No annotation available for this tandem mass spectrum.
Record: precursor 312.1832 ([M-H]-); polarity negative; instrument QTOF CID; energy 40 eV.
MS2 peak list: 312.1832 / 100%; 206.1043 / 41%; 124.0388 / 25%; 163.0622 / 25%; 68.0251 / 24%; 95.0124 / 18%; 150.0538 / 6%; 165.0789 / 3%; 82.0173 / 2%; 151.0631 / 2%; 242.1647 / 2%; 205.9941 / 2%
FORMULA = C17H23N5O
GROUPS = amide, tertiary amine, benzene ring, piperidine
SMILES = c1cc(CN2CCC(CNC(=O)c3c[nH]nn3)CC2)ccc1C
